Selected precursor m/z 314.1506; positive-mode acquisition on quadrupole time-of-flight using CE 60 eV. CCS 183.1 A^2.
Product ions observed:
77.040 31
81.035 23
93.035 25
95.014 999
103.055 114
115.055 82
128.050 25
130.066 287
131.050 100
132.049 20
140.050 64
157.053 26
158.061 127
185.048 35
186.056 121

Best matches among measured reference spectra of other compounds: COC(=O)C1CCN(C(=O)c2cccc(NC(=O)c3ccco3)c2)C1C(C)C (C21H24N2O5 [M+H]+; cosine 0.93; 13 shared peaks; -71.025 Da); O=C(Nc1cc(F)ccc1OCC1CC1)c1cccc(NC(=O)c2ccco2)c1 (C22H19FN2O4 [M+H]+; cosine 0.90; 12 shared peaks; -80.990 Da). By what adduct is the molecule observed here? [M+H]+. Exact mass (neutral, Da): 313.1426. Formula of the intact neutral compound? C17H19N3O3. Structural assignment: CN(C(=O)c1cccc(NC(=O)c2ccco2)c1)C1CCNC1. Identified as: N-{3-[methyl(pyrrolidin-3-yl)carbamoyl]phenyl}furan-2-carboxamide.
